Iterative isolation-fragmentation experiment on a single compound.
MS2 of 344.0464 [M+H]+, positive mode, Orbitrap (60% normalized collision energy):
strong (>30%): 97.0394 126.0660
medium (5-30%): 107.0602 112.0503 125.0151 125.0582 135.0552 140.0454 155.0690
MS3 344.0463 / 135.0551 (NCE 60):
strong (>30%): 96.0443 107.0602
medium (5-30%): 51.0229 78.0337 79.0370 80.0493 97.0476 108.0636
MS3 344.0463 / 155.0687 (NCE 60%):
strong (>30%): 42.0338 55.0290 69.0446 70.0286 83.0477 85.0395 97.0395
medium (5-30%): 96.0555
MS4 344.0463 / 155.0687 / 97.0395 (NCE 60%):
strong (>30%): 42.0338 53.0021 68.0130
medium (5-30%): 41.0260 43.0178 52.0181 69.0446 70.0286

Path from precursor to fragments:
C13H15ClN3O4S+, minus C7H6ClO2S gives C6H9N3O2+, minus C2H4NO gives C4H5N2O+
Question: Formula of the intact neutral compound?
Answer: C13H14ClN3O4S
Question: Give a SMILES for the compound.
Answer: COc1ncc(NS(=O)(=O)Cc2cccc(Cl)c2)c(OC)n1
